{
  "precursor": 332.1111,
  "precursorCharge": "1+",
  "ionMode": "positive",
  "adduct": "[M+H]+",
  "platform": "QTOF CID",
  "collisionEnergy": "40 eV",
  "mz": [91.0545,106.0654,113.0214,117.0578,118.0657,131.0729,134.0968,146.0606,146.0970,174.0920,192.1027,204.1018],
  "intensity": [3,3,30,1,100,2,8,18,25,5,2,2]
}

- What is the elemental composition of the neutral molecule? C15H16F3NO4
- What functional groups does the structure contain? ester; amide; benzene ring; trifluoromethyl
- Give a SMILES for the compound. O=C(COCC(F)(F)F)OCC(=O)N1CCCc2ccccc21
- Compound: 2-oxo-2-(1,2,3,4-tetrahydroquinolin-1-yl)ethyl 2-(2,2,2-trifluoroethoxy)acetate
